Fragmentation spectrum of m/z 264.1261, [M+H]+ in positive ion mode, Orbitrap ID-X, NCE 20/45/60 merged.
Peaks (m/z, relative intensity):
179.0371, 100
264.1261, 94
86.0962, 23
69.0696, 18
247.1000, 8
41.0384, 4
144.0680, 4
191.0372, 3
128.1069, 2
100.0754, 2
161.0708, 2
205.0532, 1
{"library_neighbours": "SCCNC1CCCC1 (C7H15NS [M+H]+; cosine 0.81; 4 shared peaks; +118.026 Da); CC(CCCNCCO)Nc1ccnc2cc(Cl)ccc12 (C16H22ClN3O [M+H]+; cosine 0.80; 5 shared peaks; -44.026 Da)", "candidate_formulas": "C14H18ClN3 (-0.4 ppm), C11H21NO4S (-1.2 ppm), C12H14FN5O (+2.2 ppm), C12H22FNS2 (+4.0 ppm), C11H19ClFN3O (-4.7 ppm); 7 CHNOPSFCl formulas within 5 ppm", "formula": "C14H18ClN3", "smiles": "CC(CCCN)Nc1ccnc2cc(Cl)ccc12", "name": "Didesethyl Chloroquine"}
